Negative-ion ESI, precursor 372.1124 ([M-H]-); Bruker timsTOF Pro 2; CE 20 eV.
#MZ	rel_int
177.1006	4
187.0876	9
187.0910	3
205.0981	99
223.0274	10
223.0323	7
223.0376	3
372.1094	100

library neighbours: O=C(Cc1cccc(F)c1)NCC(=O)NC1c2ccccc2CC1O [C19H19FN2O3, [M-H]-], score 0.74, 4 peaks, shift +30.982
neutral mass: 373.1193
candidate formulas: C19H20ClN3O3 (+1.0 ppm), C14H21Cl2N7O (+3.3 ppm), C16H24ClN3O3S (-8.1 ppm), C23H20NO2P (-9.4 ppm), C16H21ClF5NO (-9.4 ppm); 104 CHNOPSFCl formulas within 10 ppm
formula: C19H20ClN3O3
smiles: N(Cc1ccc(Cl)cc1)C(=O)NCC(=O)NC1c2ccccc2CC1O
